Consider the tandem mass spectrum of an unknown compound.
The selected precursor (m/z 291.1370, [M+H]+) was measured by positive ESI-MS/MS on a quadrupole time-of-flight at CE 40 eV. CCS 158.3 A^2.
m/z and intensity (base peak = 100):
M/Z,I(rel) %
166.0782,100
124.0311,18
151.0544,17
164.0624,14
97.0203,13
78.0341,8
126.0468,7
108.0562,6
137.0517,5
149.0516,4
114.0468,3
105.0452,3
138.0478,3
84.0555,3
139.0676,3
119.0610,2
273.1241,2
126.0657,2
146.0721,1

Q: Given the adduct [M+H]+, what is the neutral mass? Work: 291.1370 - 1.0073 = 290.1297 Da.
Against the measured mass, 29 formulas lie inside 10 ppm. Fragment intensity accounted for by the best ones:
C10H16F2N6O2 -1.9 ppm, 90%
C13H15FN6O +2.0 ppm, 99%
C11H20FN4O2P -3.7 ppm, 90%
C8H18N8O2S +8.2 ppm, 98%
C10H19FN6OS -9.6 ppm, 90%
Alternative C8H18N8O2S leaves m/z 114.0468 unexplained; C13H15FN6O annotates it as C4H5FN3+.
C13H15FN6O is favoured by the fragmentation data (+2.0 ppm; RDBE 9).
MS2 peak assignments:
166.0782 C8H9FN3+, loss of C5H7N3O
164.0624 C8H7FN3+, loss of C5H9N3O
137.0517 C7H6FN2+, loss of C6H10N4O
126.0468 C5H5FN3+, loss of C8H11N3O
124.0311 C5H3FN3+, loss of C8H13N3O
97.0203 C4H2FN2+, loss of C9H14N4O
78.0341 C5H4N+, loss of C8H12FN5O
Q: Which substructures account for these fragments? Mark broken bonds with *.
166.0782 *C1CCN(c2ncc(F)cn2)C1
164.0624 *C1CCN(c2ncc(F)cn2)C1
97.0203 *c1ncc(F)cn1
Final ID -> n1cc(F)cnc1N1CCC(n2ccc(NC(C)=O)n2)C1 | C13H15FN6O
